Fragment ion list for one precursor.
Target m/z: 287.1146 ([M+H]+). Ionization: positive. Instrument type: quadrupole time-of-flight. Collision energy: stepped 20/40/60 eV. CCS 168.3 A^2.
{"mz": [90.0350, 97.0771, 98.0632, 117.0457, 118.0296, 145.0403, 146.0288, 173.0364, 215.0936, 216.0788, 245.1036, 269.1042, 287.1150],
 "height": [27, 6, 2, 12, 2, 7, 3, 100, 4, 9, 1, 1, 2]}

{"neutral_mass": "286.1066", "precursor_ion": "C14H15N4O3+", "formula": "C14H14N4O3", "rdbe": "10", "groups": "amide; lactam; benzene ring", "smiles": "O=C1CCN(C(=O)c2ccc(-c3ncon3)cc2)CCN1"}
